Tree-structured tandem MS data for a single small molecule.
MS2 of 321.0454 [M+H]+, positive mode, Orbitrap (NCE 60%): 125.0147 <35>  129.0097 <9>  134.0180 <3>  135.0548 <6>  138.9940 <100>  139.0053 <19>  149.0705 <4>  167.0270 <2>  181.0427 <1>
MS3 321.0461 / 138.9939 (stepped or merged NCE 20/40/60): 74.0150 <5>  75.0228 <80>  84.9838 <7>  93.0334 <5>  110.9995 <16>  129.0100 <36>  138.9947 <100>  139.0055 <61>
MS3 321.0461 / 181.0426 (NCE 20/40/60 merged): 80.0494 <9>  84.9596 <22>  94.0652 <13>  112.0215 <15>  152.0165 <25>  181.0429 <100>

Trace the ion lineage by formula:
C15H14ClN2O2S+, minus C8H10N2OS gives C7H4ClO+
C15H14ClN2O2S+, minus C7H5ClO gives C8H9N2OS+
Formula: C15H13ClN2O2S
Smiles: O=C(CSc1nc(=O)[nH]c2c1CCC2)c1ccc(Cl)cc1
